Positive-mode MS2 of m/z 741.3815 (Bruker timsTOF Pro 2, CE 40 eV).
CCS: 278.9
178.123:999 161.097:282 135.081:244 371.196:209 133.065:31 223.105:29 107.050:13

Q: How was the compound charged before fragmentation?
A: [2M+H]+
Q: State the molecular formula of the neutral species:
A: C19H25F3N2O2
Q: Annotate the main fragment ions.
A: 178.123 C11H16NO+; 161.097 C11H13O+; 135.081 C9H11O+; 133.065 C9H9O+
Q: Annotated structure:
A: CCOc1ccc(C2CC2NC(=O)NC2CCC(C(F)(F)F)CC2)cc1
Q: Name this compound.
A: 3-[(1R,2S)-2-(4-ethoxyphenyl)cyclopropyl]-1-[4-(trifluoromethyl)cyclohexyl]urea
